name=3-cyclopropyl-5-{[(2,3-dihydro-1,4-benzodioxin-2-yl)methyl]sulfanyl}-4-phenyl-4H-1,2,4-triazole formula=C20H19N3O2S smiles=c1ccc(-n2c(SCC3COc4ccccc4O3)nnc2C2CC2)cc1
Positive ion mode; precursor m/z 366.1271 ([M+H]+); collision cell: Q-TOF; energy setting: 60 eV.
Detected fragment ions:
ms2 = [
    (77.040, 0.27),
    (81.034, 0.30),
    (91.055, 0.57),
    (109.029, 0.37),
    (117.046, 0.22),
    (118.054, 0.22),
    (121.029, 0.71),
    (144.075, 0.65),
    (149.018, 0.23),
    (202.044, 0.46),
    (216.060, 1.00),
    (218.075, 0.48)
]
CCS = 183.6
